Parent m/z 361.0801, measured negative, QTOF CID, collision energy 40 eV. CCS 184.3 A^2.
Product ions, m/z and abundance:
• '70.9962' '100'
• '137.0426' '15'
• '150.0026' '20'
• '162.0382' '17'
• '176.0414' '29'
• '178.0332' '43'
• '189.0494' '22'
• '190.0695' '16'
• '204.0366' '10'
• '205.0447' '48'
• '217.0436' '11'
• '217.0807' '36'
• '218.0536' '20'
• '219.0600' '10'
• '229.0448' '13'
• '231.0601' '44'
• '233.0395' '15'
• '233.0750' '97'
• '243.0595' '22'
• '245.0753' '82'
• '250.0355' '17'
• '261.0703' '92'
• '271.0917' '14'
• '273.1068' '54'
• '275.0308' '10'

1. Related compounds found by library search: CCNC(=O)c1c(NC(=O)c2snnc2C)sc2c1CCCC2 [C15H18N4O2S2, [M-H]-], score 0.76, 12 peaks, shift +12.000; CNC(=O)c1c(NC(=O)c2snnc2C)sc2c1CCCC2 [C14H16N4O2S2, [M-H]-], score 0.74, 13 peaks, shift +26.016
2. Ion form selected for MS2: [M-H]-
3. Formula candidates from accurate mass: C17H24Cl2O2S (-0.1 ppm), C16H18N4O2S2 (+0.7 ppm), C10H20FN2O9P (-4.6 ppm), C13H17ClF2N6S (-5.0 ppm), C19H20ClO3P (+9.7 ppm); 132 CHNOPSFCl formulas within 10 ppm
4. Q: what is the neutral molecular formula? C16H18N4O2S2
5. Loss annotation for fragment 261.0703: C3H4N2S
6. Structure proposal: C=CCNC(=O)c1c(NC(=O)c2snnc2C)sc2c1CCCC2
